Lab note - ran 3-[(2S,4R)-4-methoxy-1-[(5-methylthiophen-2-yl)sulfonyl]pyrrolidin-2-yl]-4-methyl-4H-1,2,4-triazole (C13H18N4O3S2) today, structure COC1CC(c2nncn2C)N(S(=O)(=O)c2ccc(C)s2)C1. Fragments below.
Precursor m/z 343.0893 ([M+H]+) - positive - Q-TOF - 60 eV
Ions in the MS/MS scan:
160.973:36 113.006:100 110.072:2 97.011:46 85.011:48 84.056:11
Collision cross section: 170.9
